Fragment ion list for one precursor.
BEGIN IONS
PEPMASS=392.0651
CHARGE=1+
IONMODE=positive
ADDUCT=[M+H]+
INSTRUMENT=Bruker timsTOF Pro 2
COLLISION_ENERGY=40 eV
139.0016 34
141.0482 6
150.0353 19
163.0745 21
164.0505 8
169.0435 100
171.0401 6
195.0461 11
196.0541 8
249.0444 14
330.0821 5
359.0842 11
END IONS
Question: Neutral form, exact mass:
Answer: 391.0573
Question: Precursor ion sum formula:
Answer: C16H15FN5O2S2+
Question: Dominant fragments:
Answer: 169.0435 C7H9N2OS+; 141.0482 C6H9N2S+
Question: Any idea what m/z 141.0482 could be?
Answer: C6H9N2S+
Question: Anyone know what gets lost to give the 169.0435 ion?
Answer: C9H6FN3OS
Question: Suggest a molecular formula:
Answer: C16H14FN5O2S2
Question: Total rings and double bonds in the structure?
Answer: 12
Question: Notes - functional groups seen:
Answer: amide, phenol, thioether, benzene ring, pyrimidine, aryl fluoride
Question: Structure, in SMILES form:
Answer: Cc1nc(SCc2nnc(C(=O)Nc3ccc(F)cc3)s2)nc(O)c1C
